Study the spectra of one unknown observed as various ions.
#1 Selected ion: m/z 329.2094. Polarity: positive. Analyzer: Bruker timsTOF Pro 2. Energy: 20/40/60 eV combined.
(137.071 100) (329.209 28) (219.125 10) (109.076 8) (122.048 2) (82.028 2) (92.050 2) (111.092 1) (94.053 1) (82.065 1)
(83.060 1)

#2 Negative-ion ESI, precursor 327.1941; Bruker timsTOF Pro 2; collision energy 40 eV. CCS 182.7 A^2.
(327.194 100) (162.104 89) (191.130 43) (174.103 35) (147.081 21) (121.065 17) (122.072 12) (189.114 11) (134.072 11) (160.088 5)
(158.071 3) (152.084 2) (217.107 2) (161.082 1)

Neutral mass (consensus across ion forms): 328.2021 from 329.2094 as [M+H]+; 328.2014 from 327.1941 as [M-H]-
Q: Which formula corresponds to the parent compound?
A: C17H24N6O
Q: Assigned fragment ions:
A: from the [M-H]- precursor, 191.130 C10H15N4-, 189.114 C10H13N4-, 174.103 C10H12N3-, 162.104 C9H12N3-, 122.072 C6H8N3-
Q: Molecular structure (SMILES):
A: CCc1nn(C)cc1C(=O)N1CCCC(c2n[nH]c(C3CC3)n2)C1
